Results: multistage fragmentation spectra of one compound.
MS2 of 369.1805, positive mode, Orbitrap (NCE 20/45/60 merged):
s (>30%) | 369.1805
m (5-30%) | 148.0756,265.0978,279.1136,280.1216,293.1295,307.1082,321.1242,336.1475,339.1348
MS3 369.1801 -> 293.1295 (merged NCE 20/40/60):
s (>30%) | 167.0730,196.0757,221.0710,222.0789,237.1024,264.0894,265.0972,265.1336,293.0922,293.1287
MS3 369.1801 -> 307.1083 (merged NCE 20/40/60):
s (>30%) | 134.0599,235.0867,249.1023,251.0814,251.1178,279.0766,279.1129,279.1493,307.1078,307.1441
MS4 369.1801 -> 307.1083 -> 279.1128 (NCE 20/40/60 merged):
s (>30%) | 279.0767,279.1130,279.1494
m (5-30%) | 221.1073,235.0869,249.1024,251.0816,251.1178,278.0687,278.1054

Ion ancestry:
C21H25N2O4+ -(C3H8O2)-> C18H17N2O2+
C21H25N2O4+ -(C3H10O)-> C18H15N2O3+ -(CO)-> C17H15N2O2+
ADDUCT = [M+H]+
FORMULA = C21H24N2O4
NAME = Tubulin inhibitor 1
SMILES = CCOc1ccc(-c2cn(C)nc2-c2cc(OC)c(OC)c(OC)c2)cc1
